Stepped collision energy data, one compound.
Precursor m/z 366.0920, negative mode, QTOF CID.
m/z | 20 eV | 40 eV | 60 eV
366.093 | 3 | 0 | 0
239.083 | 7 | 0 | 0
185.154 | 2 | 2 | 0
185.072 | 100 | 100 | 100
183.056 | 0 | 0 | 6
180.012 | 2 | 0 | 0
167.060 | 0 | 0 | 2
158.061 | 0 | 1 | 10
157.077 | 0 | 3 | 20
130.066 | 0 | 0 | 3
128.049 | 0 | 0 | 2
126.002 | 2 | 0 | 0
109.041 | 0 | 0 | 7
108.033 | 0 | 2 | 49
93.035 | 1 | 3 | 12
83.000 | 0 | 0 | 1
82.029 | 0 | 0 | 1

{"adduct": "[M-H]-", "fragments": "185.072 C11H9N2O-; 157.077 C10H9N2-; 108.033 C5H4N2O-; 93.035 C6H5O-", "formula": "C19H17N3O3S", "smiles": "O=C(CCNC(=O)c1cccs1)Nc1cccnc1Oc1ccccc1"}
